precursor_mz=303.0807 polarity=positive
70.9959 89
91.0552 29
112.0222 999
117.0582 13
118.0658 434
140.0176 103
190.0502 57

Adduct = [M+H]+
Neutral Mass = 302.0725
Formula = C15H14N2O3S
Fragments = 140.0176 C6H6NOS+; 118.0658 C8H8N+; 112.0222 C5H6NS+
Smiles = Cc1nc(CC(=O)N2CC(C(=O)O)c3ccccc32)cs1
Name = 1-[2-(2-methyl-1,3-thiazol-4-yl)acetyl]-2,3-dihydro-1H-indole-3-carboxylic acid
Instrument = Bruker timsTOF Pro 2
Collision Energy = 40 eV
Ccs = 169.1
